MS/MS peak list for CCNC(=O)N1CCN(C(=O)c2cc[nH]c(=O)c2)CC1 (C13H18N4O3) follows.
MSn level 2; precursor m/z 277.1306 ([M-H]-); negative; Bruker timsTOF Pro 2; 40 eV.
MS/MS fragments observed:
93.023	3
94.030	77
107.038	3
111.056	3
120.046	2
122.025	3
123.057	4
135.056	6
150.043	3
151.052	5
163.051	7
178.098	14
204.078	3
206.094	100
CCS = 173.5
